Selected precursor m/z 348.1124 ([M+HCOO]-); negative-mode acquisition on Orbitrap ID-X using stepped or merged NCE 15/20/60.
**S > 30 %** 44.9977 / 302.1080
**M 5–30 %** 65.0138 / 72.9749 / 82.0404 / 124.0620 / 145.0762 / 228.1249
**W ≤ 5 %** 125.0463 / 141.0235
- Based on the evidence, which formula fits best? C14H17N5OS
- Enter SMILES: CC(NC(=O)CSc1nc(N)cc(N)n1)c1ccccc1
